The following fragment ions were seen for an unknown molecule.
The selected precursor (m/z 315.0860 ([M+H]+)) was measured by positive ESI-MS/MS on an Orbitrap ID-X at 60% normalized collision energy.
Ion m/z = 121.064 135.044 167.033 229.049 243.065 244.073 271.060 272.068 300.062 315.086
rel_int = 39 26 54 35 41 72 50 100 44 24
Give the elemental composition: C17H14O6. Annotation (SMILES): COc1ccc(-c2oc3cc(OC)cc(O)c3c(=O)c2O)cc1. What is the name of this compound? Kaempferol-7,4'-dimethyl ether.
